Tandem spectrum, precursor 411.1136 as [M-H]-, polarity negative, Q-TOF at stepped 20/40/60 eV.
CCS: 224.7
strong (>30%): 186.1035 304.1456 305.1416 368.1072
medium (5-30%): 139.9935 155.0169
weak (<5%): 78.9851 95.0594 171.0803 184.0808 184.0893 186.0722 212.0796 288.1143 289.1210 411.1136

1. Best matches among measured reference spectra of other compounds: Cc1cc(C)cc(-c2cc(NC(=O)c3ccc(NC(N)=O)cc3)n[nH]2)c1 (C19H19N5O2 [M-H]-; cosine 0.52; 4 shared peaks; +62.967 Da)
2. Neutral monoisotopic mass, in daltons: 412.1205
3. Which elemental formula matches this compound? C20H20N4O4S
4. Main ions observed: 368.1072 C19H18N3O3S-, 288.1143 C18H14N3O-, 186.1035 C11H12N3-, 155.0169 C7H7O2S-
5. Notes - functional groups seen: amide; sulfone; benzene ring; pyrazole
6. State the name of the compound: 4-(carbamoylmethanesulfonyl)-N-[3-(3,5-dimethyl-1H-pyrazol-1-yl)phenyl]benzamide
7. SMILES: Cc1cc(C)n(-c2cccc(NC(=O)c3ccc(S(=O)(=O)CC(N)=O)cc3)c2)n1
